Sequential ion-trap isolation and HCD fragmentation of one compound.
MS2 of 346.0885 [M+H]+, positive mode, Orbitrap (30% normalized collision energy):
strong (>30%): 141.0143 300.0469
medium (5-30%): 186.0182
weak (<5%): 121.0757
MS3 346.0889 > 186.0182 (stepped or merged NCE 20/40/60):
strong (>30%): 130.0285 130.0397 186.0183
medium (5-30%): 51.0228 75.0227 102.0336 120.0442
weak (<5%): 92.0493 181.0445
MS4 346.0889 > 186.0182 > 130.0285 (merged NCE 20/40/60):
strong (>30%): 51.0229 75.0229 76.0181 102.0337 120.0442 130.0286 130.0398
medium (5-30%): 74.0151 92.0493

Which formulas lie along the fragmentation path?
C18H14F2NO4+ -(C8H10F2O)-> C10H4NO3+ -(C2O2)-> C8H4NO+
{"formula": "C18H13F2NO4", "smiles": "CCOC(=O)c1oc2ccccc2c1NC(=O)c1c(F)cccc1F"}
